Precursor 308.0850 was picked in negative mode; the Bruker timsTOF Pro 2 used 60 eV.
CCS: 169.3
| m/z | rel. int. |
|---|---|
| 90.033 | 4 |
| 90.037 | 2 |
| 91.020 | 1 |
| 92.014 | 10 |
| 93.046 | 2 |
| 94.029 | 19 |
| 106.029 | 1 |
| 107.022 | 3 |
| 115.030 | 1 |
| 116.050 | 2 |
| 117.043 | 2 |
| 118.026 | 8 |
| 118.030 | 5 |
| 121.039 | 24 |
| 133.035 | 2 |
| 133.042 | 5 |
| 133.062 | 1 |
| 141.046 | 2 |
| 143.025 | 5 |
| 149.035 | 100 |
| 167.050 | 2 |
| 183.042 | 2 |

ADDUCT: [M-H]-
NEUTRAL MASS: 309.0925
PRECURSOR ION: C14H12F2N3O3-
FRAGMENTS: 149.035 C7H5N2O2-; 121.039 C6H5N2O-; 94.029 C5H4NO-
FORMULA: C14H13F2N3O3
RDBE: 9
GROUPS: amide; pyridine
SMILES: Cc1ccc(NC(=O)c2cccc(OCC(F)F)n2)c(O)n1
